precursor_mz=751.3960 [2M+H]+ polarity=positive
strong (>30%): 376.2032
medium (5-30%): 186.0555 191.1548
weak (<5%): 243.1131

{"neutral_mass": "375.1947", "formula": "C23H25N3O2", "precursor_ion": "C46H51N6O4+", "fragments": "376.2032 C23H26N3O2+; 191.1548 C12H19N2+; 186.0555 C11H8NO2+", "name": "3-[2-(3-benzyl-4-methylpiperazin-1-yl)-2-oxoethyl]-1,2-dihydroisoquinolin-1-one", "smiles": "CN1CCN(C(=O)Cc2cc3ccccc3c(=O)[nH]2)CC1Cc1ccccc1", "instrument": "Bruker timsTOF Pro 2", "collision_energy": "20/40/60 eV combined", "ccs": "261.6"}
